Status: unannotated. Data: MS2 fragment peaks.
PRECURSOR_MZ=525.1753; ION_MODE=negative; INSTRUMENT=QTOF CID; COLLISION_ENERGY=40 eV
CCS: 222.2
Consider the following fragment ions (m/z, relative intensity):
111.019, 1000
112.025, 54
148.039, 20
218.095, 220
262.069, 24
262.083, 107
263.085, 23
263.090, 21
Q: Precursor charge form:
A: [2M-H]-
Q: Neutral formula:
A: C12H13N3O4
Q: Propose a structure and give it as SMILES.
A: Cc1ccc(C(=O)NCCn2cnc(C(=O)O)c2)o1
